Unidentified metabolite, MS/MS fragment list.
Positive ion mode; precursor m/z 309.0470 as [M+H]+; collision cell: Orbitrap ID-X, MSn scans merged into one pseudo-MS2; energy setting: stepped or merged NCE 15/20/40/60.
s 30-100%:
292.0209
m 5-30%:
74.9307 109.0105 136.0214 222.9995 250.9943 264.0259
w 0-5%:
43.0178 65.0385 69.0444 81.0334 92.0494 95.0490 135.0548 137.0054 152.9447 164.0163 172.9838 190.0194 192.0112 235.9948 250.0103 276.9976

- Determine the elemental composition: C12H12N4O2S2
- Suggested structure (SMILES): Cc1nnc(SCC(=O)Nc2oc(C)c(C)c2C#N)s1
